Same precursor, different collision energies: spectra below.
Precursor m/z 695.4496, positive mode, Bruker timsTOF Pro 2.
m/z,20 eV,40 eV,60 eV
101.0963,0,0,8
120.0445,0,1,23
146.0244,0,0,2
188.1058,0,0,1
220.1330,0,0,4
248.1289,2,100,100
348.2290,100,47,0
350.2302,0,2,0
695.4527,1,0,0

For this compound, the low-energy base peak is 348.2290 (C19H30N3O3+) and the high-energy base peak is 248.1289 (C14H18NO3+).
Which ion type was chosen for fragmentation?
[2M+H]+
Major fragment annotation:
348.2290 C19H30N3O3+; 248.1289 C14H18NO3+; 120.0445 C7H6NO+
Best-fit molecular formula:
C19H29N3O3
Enter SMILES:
CCC(C)C(OC)C(=O)Nc1ccc(C(=O)N2CCN(C)CC2)cc1
Q: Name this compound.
2-methoxy-3-methyl-N-[4-(4-methylpiperazine-1-carbonyl)phenyl]pentanamide
